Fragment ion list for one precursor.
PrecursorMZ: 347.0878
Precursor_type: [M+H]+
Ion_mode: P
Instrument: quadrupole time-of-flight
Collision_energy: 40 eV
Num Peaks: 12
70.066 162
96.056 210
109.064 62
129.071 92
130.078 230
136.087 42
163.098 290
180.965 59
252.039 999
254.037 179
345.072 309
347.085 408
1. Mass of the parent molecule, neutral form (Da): 346.0793
2. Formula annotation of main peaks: 252.039 C12H15BrN+, 163.098 C8H11N4+, 130.078 C10H10+, 96.056 C4H6N3+, 70.066 C4H8N+
3. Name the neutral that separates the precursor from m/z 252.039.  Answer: C4H5N3
4. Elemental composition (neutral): C16H19BrN4
5. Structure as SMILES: Nc1ccnc(CN2CCC(c3cccc(Br)c3)CC2)n1
